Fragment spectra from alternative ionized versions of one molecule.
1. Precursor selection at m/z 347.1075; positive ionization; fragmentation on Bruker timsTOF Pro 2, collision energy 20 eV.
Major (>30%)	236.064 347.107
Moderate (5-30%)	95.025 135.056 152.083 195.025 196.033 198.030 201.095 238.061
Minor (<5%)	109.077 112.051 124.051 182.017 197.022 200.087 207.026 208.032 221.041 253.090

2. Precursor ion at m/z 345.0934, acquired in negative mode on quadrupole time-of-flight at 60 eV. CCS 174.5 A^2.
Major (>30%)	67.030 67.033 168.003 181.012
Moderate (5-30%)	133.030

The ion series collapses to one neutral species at 346.1002 from 347.1075 as [M+H]+; 346.1007 from 345.0934 as [M-H]-.
formula: C17H16ClFN4O
fragments: from the [M+H]+ precursor, 196.033 C10H8ClFN+, 135.056 C7H7N2O+, 112.051 C4H6N3O+, 95.025 C4H3N2O+
smiles: O=C(NCCc1c[nH]c2c(F)cc(Cl)cc12)c1ccnn1C1CC1
